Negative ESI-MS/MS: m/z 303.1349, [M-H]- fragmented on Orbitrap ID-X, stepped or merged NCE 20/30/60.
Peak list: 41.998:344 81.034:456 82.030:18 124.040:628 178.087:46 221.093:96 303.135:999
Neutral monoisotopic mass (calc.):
304.1423
Note: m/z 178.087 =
C10H12NO2-
Determine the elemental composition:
C16H20N2O4
Count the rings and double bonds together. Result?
8
Common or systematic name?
2-methyl-N-{4-[(2-methyl-3-furoyl)amino]butyl}-3-furamide
Elucidated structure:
Cc1occc1C(=O)NCCCCNC(=O)c1ccoc1C
